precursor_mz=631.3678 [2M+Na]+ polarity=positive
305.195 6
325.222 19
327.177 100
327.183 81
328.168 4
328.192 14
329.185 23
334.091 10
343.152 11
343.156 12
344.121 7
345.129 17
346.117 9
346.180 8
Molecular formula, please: C16H24N4O2. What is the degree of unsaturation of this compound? 7. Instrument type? Bruker timsTOF Pro 2. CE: 20 eV. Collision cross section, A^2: 253.2.
